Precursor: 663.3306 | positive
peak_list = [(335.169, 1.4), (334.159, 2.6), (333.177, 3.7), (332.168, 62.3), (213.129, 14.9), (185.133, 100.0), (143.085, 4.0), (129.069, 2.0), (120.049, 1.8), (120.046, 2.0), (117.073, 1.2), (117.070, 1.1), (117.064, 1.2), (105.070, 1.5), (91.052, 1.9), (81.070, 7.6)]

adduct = [2M+H]+
formula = C19H25NO2S
fragments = 332.168 C19H26NO2S+; 213.129 C15H17O+; 185.133 C14H17+; 81.070 C6H9+
groups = amide, benzene ring
name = 4-{2-benzylbicyclo[2.2.1]heptane-2-carbonyl}-1lambda4-thiomorpholin-1-one
smiles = O=C(N1CCS(=O)CC1)C1(Cc2ccccc2)CC2CCC1C2
instrument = Bruker timsTOF Pro 2
collision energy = 20/40/60 eV combined
ccs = 260.0
